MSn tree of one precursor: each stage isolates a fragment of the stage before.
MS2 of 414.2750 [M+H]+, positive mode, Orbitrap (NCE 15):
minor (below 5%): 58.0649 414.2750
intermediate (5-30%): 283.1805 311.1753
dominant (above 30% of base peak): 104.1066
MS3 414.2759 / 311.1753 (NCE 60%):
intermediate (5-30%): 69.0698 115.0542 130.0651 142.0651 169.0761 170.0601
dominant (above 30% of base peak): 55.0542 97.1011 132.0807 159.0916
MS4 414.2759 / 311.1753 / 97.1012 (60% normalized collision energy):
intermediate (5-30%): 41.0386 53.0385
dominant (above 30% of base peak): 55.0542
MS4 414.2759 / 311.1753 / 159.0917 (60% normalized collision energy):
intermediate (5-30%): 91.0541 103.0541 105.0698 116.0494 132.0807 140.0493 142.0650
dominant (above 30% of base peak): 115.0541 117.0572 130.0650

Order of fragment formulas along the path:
C24H36N3O3+, minus C5H13NO gives C19H23N2O2+, minus C12H10N2O2 gives C7H13+
C24H36N3O3+, minus C5H13NO gives C19H23N2O2+, minus C9H12O2 gives C10H11N2+
- Give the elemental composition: C24H35N3O3
- Name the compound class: Carboxylic acids and derivatives / Amino acids, peptides, and analogues
- Which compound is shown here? N-(3-ETHOXYPROPYL)-3-(1H-INDOL-3-YL)-2-[(4-METHYLCYCLOHEXYL)FORMAMIDO]PROPANAMIDE
- Can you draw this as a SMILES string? CCOCCCNC(=O)C(Cc1c[nH]c2ccccc12)NC(=O)C1CCC(C)CC1
